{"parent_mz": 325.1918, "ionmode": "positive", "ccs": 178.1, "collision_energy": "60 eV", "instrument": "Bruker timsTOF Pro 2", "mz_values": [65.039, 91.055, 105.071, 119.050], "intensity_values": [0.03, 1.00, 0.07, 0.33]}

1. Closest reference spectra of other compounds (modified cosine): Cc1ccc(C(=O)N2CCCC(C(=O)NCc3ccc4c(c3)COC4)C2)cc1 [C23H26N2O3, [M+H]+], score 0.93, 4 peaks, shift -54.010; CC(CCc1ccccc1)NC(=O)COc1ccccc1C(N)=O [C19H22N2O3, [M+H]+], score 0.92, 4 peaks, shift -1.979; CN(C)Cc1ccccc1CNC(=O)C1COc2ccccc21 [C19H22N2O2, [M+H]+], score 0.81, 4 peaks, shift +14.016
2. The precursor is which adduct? [M+H]+
3. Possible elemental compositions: C20H24N2O2 (+2.3 ppm), C15H30FO4P (-6.3 ppm), C13H29FN4S2 (+8.5 ppm); 27 CHNOPSFCl formulas within 10 ppm
4. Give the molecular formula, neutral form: C20H24N2O2
5. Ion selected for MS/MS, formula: C20H25N2O2+
6. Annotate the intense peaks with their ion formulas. 119.050 C8H7O+; 105.071 C8H9+; 91.055 C7H7+; 65.039 C5H5+
7. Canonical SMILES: Cc1ccccc1C(=O)NCc1ccccc1CN1CCC(O)C1
